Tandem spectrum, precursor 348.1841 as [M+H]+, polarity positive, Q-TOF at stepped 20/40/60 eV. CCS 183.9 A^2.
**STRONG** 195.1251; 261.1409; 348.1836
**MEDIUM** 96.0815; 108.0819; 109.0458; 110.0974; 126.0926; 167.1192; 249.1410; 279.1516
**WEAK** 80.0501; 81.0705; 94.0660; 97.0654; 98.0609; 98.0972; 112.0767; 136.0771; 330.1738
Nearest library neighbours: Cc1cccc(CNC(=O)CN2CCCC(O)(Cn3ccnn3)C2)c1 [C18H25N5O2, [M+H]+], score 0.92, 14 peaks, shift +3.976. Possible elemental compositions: C17H22FN5O2 (+3.1 ppm), C9H26FN7O4S (+5.0 ppm), C16H26FNO6 (+6.9 ppm); 38 CHNOPSFCl formulas within 10 ppm. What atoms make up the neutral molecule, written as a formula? C17H22FN5O2. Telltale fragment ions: 109.0458 = fluorobenzyl. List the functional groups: amide; alcohol; tertiary amine; benzene ring; piperidine; aryl fluoride. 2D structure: O=C(CN1CCCC(O)(Cn2ccnn2)C1)NCc1ccccc1F.
